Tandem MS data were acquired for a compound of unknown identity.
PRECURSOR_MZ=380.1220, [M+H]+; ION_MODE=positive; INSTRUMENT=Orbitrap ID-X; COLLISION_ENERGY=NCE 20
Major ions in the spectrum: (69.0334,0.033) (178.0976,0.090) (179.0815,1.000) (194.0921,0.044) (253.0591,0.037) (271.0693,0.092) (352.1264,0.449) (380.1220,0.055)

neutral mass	379.1144
neutral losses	CO (carbon monoxide) to 352.1264
formula	C18H16F3N3O3
rdbe	11
groups	amide, lactam, benzene ring, piperazine, trifluoromethyl
smiles	C(F)(F)(F)c1ccc(C2C(=O)NCCN2C(=O)c2cc(C3CC3)on2)cc1
